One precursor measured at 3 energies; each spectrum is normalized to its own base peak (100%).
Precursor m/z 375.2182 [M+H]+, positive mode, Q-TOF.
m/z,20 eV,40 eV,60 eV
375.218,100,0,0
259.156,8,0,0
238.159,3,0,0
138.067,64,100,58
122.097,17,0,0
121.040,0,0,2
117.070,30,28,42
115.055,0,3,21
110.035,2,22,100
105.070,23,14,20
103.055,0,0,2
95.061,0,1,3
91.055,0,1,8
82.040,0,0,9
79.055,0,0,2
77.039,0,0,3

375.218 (C23H27N4O+) dominates at low energy and 110.035 (C4H4N3O+) at high energy.
Fragments: 138.067 C6H8N3O+, 122.097 C8H12N+, 117.070 C9H9+, 115.055 C9H7+, 110.035 C4H4N3O+, 105.070 C8H9+
Formula: C23H26N4O
Smiles: N(Cc1ccc(C)cc1)(C(=O)Nc1cnn(CC)c1)C1CCc2ccccc21
